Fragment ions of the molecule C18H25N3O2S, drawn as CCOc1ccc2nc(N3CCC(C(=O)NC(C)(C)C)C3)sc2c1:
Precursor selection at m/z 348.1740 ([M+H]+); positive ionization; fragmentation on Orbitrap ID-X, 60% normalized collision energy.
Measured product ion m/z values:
Strong [above 30% of base peak]:
57.0697 [C4H9+] / 229.0431 [C12H9N2OS+] / 247.0535 [C12H11N2O2S+] / 247.0894 [C13H15N2OS+] / 275.0850 [C14H15N2O2S+]
Medium [5-30%]:
219.0587 [C11H11N2OS+] / 246.0455 [C12H10N2O2S+] / 257.0742 [C14H13N2OS+]
